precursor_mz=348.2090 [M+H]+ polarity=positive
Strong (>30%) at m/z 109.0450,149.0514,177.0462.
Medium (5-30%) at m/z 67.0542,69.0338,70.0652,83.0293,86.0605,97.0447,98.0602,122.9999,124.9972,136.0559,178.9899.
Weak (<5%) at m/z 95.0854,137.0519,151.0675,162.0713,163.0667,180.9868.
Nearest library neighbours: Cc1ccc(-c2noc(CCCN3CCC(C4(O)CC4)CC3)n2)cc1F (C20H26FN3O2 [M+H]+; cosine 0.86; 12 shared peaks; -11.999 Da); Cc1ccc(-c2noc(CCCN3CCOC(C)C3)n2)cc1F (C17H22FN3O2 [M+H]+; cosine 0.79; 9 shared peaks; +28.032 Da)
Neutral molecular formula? C19H26FN3O2
Fragment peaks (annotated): 177.0462 C9H6FN2O+, 149.0514 C8H6FN2+, 109.0450 C7H6F+, 98.0602 C5H8NO+, 97.0447 C6H6F+, 86.0605 C4H8NO+, 70.0652 C4H8N+, 69.0338 C4H5O+
Groups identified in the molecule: alcohol, tertiary amine, benzene ring, aryl fluoride
Resolved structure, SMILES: c1cc(-c2noc(CCCN3CCCC(CO)CC3)n2)cc(F)c1C
What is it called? (1-{3-[3-(3-fluoro-4-methylphenyl)-1,2,4-oxadiazol-5-yl]propyl}azepan-4-yl)methanol
Instrument: Bruker timsTOF Pro 2
Which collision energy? 60 eV
Collision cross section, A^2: 181.2
